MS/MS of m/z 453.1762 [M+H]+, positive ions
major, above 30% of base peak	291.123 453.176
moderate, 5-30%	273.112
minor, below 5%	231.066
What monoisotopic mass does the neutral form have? 452.1682. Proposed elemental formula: C22H28O10. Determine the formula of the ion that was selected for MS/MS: C22H29O10+. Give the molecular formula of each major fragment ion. 291.123 C16H19O5+, 273.112 C16H17O4+, 231.066 C13H11O4+. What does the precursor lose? C6H10O5 (an anhydrohexose) to 291.123, C6H12O6 (a hexose) to 273.112. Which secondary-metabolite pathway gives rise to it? Polyketides; Chromanes; Chromones. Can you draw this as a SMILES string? COc1c2c(cc3oc(C)cc(=O)c13)OC(C(C)(C)OC1OC(CO)C(O)C(O)C1O)C2. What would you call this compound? 5-O-Methylvisammioside. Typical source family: Apiaceae. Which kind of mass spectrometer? Orbitrap ID-X. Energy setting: NCE 20%.
